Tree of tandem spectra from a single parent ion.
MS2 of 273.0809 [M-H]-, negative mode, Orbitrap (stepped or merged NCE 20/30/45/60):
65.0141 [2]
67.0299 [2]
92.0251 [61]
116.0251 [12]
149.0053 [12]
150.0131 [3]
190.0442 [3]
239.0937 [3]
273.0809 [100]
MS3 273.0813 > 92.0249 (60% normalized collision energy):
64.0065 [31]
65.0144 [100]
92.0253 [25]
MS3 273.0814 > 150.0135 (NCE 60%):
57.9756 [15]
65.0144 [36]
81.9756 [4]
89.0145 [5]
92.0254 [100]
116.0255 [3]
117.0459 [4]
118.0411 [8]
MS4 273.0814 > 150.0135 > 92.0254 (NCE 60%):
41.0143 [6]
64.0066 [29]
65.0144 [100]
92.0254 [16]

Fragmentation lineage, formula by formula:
C13H13N4OS- -(C7H9NO)-> C6H4N3S- -(C2H2S)-> C4H2N3-
{"formula": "C13H14N4OS", "smiles": "C=CCN(C(=O)c1csc(-c2cnc[nH]2)n1)C1CC1"}
